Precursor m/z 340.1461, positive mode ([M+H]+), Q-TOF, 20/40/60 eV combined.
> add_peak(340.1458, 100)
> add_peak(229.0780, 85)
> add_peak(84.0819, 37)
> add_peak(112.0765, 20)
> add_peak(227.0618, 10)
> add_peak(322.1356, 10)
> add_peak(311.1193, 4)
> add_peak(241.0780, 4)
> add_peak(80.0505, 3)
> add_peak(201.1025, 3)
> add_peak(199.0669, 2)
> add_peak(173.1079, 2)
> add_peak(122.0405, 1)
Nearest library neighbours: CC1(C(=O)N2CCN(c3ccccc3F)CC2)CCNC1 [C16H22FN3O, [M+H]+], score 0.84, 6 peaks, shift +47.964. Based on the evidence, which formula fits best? C19H18FN3O2. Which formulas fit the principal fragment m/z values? 322.1356 C19H17FN3O+, 311.1193 C18H16FN2O2+, 241.0780 C14H10FN2O+, 229.0780 C13H10FN2O+, 227.0618 C13H8FN2O+, 112.0765 C6H10NO+, 84.0819 C5H10N+. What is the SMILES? O=C(Nc1ccc2nc(-c3ccc(F)cc3)oc2c1)C1CCCNC1.
